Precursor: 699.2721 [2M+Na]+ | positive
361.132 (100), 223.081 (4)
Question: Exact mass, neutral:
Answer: 338.1413
Question: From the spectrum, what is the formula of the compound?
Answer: C15H22N4O3S
Question: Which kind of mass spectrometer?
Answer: Bruker timsTOF Pro 2
Question: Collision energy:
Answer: 40 eV
Question: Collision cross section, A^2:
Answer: 254.6
